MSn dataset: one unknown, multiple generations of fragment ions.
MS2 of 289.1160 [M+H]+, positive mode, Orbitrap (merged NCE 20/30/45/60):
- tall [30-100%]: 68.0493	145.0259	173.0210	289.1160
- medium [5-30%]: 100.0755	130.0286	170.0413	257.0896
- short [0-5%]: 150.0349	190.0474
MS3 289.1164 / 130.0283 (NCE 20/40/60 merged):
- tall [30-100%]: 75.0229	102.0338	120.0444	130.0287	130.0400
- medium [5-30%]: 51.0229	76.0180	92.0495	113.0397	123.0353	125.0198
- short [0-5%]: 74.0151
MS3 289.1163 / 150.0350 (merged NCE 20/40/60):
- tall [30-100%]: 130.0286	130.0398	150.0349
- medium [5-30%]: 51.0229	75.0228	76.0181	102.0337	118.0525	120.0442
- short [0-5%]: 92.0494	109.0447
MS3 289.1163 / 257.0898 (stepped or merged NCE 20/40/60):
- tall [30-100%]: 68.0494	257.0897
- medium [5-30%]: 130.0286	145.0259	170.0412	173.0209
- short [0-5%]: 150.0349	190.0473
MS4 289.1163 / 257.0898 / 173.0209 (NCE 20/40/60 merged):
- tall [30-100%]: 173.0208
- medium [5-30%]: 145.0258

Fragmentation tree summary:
C13H16F3N2O2+, minus C5H12F3NO gives C8H4NO+
C13H16F3N2O2+, minus C5H11F2NO gives C8H5FNO+
C13H16F3N2O2+, minus CH4O gives C12H12F3N2O+, minus C4H8N2 gives C8H4F3O+
{"formula": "C13H15F3N2O2", "smiles": "C(F)(F)(F)c1ccccc1C(=O)NC1CNCC1OC"}
